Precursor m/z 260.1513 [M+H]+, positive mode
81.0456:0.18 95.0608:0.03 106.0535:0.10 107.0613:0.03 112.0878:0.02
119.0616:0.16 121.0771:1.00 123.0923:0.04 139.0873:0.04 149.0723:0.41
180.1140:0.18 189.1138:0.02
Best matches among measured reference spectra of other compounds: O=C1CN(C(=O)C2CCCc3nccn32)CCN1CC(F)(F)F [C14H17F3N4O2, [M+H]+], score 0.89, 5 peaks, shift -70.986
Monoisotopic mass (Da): 259.1433
Which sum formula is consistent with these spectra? C13H17N5O
Predicted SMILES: CN(Cc1ncc[nH]1)C(=O)C1CCCc2nccn21
Instrument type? Bruker timsTOF Pro 2
Which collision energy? 40 eV
Collision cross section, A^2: 157.7
